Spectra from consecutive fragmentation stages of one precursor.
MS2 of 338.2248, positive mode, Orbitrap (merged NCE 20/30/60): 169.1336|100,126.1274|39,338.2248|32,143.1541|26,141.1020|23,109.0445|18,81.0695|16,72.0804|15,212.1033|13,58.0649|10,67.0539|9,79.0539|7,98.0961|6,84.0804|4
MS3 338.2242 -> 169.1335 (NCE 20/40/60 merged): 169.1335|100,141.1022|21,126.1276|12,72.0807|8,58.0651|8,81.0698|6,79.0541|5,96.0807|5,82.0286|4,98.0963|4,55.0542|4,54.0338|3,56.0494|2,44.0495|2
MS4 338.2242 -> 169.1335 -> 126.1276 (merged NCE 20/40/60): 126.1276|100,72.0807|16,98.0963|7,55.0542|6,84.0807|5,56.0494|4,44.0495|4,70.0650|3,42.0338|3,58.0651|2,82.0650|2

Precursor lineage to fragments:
C18H29FN3O2+ -(C9H12FNO)-> C9H17N2O+ -(CHNO)-> C8H16N+
What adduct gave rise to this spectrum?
[M+H]+
Candidate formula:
C18H28FN3O2
Structure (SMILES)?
CCN1CCCCC1CNC(=O)NCC(CO)c1ccc(F)cc1
